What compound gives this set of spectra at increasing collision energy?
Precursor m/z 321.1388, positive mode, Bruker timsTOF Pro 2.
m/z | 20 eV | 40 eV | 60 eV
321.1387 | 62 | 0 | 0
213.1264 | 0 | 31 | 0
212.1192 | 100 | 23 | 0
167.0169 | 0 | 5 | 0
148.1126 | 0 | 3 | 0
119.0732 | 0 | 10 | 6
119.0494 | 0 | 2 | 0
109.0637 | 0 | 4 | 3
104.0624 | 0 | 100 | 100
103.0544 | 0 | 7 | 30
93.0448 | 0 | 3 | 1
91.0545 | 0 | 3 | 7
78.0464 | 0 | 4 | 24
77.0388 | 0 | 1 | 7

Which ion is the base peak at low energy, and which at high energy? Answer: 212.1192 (C13H14N3+) and 104.0624 (C8H8+), respectively.
ADDUCT	[M+H]+
FRAGMENTS	212.1192 C13H14N3+; 104.0624 C8H8+; 103.0544 C8H7+; 78.0464 C6H6+
FORMULA	C15H20N4O2S
SMILES	Cc1cncnc1NCc1ccc(CS(=O)(=O)N(C)C)cc1
